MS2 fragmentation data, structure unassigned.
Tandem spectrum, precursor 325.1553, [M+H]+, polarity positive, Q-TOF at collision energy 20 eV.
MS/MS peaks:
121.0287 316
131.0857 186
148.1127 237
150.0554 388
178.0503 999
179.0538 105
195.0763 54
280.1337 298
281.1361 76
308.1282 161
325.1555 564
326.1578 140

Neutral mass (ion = [M+H]+): 325.1553 - 1.0073 = 324.1480 Da.
42 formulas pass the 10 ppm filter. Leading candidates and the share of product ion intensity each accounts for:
C16H21FN2O4 -1.6 ppm, 74%
C19H20N2O3 +1.9 ppm, 89%
C17H22F2N2S +2.6 ppm, 55%
C13H21N6O2P +5.1 ppm, 55%
C16H24N2O3S -8.5 ppm, 74%
Top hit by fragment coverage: C19H20N2O3 [+1.9 ppm, RDBE 11]
Explaining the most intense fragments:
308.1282 C19H18NO3+, loss of ammonia (H3N)
280.1337 C18H18NO2+, loss of formamide (or NH3 + CO) (CH3NO)
178.0503 C9H8NO3+, loss of C10H13N
150.0554 C8H8NO2+, loss of C11H13NO
148.1127 C10H14N+, loss of C9H7NO3
131.0857 C10H11+, loss of C9H10N2O3
121.0287 C7H5O2+, loss of C12H16N2O
Fragment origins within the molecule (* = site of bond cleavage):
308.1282 *C(=O)COc1ccccc1C(=O)NC1CCc2ccccc2C1
280.1337 *COc1ccccc1C(=O)NC1CCc2ccccc2C1
178.0503 *C(=O)c1ccccc1OCC(N)=O
150.0554 *c1ccccc1OCC(N)=O
Identification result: 2-(carbamoylmethoxy)-N-(1,2,3,4-tetrahydronaphthalen-2-yl)benzamide (C19H20N2O3) with SMILES NC(=O)COc1ccccc1C(=O)NC1CCc2ccccc2C1.
